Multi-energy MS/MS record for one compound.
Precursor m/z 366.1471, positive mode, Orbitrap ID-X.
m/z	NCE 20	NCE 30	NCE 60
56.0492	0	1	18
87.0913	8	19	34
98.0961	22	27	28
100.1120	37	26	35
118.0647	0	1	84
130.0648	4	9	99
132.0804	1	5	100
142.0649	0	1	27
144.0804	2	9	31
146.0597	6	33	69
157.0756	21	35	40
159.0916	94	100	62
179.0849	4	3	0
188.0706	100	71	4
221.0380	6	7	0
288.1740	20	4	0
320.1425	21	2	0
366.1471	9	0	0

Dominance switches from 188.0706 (C11H10NO2+) to 132.0804 (C9H10N+) across the collision energy range.
Question: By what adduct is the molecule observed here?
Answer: [M+H]+
Question: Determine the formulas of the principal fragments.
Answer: 320.1425 C16H22N3O2S+; 188.0706 C11H10NO2+; 159.0916 C10H11N2+; 157.0756 C10H9N2+; 144.0804 C10H10N+; 142.0649 C10H8N+; 132.0804 C9H10N+; 130.0648 C9H8N+
Question: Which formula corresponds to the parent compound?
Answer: C17H23N3O4S
Question: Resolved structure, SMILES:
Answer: c12ccccc1c(CC(NS(=O)(=O)N1CCC(C)CC1)C(=O)O)c[nH]2
